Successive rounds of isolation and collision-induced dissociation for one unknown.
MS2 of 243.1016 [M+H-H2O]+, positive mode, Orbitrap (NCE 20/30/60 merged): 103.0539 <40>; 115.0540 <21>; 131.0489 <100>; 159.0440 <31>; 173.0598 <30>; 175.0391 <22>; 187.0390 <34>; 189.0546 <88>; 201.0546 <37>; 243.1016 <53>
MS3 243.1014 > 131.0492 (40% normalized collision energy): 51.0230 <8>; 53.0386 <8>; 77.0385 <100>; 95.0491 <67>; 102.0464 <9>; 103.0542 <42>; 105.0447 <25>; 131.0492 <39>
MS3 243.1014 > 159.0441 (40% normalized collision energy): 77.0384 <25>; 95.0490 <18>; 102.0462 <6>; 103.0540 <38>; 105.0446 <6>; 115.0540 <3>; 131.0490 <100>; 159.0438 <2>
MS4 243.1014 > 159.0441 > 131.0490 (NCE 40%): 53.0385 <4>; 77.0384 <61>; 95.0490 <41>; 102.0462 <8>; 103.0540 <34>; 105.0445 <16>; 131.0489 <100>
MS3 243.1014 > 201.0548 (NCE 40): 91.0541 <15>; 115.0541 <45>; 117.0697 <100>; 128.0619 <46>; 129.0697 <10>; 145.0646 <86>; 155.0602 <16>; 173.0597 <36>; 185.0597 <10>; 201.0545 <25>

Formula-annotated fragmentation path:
C15H15O3+ -(C6H8O2)-> C9H7O+
C15H15O3+ -(C5H8O)-> C10H7O2+ -(CO)-> C9H7O+
C15H15O3+ -(C3H6)-> C12H9O3+
Anyone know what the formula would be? C15H16O4
NP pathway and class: Shikimates and Phenylpropanoids > Coumarins
Give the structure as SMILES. COc1ccc2ccc(=O)oc2c1CC=C(C)CO
State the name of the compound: Micromarin F
Isolated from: Micromelum minutum
